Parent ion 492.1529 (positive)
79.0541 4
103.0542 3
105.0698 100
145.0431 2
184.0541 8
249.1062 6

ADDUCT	[M+H]+
NEUTRAL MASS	491.1450
CANDIDATE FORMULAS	C25H25N5O2S2 (+1.3 ppm), C17H27ClN7O6P (+1.5 ppm), C15H29F4NO10S (+1.6 ppm), C17H31Cl2F4NO6 (-1.7 ppm), C23H22N7O4P (-3.0 ppm); 177 CHNOPSFCl formulas within 5 ppm
FORMULA	C25H25N5O2S2
FRAGMENTS	184.0541 C7H10N3OS+, 105.0698 C8H9+, 79.0541 C6H7+
GROUPS	amide; thioether; benzene ring; thiazole; pyrimidine
SMILES	CCC(Sc1nc(=O)cc(N)n1CCc1ccccc1)C(=O)Nc1nc(-c2ccccc2)cs1
INSTRUMENT	Orbitrap ID-X
COLLISION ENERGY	NCE 60%
